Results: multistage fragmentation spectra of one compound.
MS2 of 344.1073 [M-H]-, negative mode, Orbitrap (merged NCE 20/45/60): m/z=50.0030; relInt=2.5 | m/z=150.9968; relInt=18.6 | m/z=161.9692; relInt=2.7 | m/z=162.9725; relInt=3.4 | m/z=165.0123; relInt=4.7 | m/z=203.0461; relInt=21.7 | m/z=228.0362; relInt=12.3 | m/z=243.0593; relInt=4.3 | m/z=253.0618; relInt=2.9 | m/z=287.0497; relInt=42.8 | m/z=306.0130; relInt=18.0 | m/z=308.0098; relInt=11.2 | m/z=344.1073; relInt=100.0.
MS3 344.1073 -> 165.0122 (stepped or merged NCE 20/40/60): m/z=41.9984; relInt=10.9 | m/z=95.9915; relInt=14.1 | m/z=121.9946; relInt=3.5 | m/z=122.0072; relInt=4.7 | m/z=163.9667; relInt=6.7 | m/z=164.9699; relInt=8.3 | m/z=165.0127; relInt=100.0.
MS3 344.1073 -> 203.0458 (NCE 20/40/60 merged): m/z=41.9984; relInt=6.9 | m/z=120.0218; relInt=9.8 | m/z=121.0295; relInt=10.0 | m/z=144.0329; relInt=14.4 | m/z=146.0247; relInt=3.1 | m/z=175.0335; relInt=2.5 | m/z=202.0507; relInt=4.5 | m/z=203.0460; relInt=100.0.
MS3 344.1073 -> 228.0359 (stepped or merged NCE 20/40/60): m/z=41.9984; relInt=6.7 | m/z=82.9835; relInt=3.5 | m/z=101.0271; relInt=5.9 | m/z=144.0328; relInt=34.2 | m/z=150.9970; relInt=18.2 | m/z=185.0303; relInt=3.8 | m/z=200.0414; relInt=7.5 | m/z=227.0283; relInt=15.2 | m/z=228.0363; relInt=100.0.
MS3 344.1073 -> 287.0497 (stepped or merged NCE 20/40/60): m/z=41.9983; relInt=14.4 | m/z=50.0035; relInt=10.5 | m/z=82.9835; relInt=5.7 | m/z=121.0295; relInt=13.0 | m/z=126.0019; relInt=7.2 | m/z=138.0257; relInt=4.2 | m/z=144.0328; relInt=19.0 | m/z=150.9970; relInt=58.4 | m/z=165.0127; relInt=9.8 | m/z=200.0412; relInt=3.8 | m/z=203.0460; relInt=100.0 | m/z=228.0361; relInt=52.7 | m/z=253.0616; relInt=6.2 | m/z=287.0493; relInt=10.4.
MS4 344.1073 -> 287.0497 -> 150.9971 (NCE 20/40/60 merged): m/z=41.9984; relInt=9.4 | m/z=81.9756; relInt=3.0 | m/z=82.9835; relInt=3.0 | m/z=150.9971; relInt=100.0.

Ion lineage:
C17H18N3O3S- -(C10H13NO2)-> C7H5N2OS-
C17H18N3O3S- -(C5H10NO2)-> C12H8N2OS-
C17H18N3O3S- -(C3H7N)-> C14H11N2O3S- -(C8H8O2)-> C6H3N2OS-
Q: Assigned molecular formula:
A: C17H19N3O3S
Q: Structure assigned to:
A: METHYL 4-({5-ETHYL-4H,5H,6H,7H-[1,3]THIAZOLO[5,4-C]PYRIDIN-2-YL}CARBAMOYL)BENZOATE
Q: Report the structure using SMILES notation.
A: CCN1CCc2nc(NC(=O)c3ccc(C(=O)OC)cc3)sc2C1
